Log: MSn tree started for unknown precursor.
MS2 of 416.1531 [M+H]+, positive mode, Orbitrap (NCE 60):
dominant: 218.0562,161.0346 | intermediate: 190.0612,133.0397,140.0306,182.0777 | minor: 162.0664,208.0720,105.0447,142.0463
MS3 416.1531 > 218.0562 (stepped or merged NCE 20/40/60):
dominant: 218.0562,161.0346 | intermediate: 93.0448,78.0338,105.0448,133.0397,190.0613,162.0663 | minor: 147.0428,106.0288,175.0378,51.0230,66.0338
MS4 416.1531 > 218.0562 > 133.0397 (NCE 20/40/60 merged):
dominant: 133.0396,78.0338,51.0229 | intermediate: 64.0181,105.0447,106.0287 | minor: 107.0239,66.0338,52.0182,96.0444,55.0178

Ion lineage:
C20H20F2N5O3+ -(C10H12F2N2)-> C10H8N3O3+
Q: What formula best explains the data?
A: C20H19F2N5O3
Q: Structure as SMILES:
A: Cn1c(=O)c2cc(C(=O)NC3CCN(c4ccc(F)cc4F)C3)cnc2n(C)c1=O
